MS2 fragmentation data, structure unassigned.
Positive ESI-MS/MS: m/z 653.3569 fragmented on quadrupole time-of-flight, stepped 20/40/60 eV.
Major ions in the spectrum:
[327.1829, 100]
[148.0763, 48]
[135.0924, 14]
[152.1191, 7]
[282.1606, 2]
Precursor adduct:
[2M+H]+
Neutral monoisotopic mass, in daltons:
326.1743
What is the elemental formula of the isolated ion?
C36H45N8O4+
What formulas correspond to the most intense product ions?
327.1829 C18H23N4O2+, 152.1191 C8H14N3+, 148.0763 C9H10NO+, 135.0924 C8H11N2+
Give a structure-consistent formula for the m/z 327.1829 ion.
C18H23N4O2+
Provide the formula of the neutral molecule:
C18H22N4O2
Sum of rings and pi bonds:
10
Predicted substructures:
amide; secondary amine; benzene ring; pyrazole
2D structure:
Cn1nc(CNC(=O)C2NCCOc3ccccc32)cc1C1CC1
